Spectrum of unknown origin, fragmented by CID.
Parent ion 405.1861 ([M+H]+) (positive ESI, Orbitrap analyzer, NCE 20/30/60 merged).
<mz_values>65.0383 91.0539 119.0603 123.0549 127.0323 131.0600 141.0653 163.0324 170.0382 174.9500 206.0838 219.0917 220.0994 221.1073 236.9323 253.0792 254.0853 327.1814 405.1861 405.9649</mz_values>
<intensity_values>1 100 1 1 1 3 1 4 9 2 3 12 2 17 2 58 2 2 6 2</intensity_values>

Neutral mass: 404.1783. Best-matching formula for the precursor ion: C22H25N6S+. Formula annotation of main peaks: 253.0792 C15H13N2S+, 221.1073 C15H13N2+, 219.0917 C15H11N2+, 163.0324 C8H7N2S+, 91.0539 C7H7+. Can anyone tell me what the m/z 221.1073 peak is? C15H13N2+. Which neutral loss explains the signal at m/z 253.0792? C7H12N4. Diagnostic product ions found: 91.0539 = benzyl/tropylium. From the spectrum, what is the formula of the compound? C22H24N6S. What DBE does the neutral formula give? 14. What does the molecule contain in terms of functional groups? thioether, benzene ring, imidazole. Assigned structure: n1nnn(C2CCCCC2)c1SCc1nc2ccccc2n1Cc1ccccc1.
